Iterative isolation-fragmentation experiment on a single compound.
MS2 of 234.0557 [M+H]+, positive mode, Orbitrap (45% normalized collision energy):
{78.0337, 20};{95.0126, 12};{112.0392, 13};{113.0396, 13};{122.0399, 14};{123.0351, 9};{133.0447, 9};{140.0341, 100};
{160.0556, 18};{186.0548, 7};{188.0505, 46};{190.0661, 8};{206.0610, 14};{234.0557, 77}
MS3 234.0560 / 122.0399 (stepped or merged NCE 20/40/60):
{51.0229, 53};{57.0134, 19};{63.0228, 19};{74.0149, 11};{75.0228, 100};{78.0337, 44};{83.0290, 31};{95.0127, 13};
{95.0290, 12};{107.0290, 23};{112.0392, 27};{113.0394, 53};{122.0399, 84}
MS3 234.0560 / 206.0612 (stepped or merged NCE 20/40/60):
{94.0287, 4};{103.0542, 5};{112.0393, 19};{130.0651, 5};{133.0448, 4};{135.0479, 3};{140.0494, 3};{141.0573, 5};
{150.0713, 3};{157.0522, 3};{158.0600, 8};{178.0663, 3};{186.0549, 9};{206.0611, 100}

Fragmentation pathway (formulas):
C12H9FNO3+, minus CO gives C11H9FNO2+
1. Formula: C12H8FNO3
2. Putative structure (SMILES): c1cc(F)cc(-n2cc(C(=O)O)ccc2=O)c1
3. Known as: 1-(3-fluorophenyl)-6-oxo-1,6-dihydropyridine-3-carboxylic acid
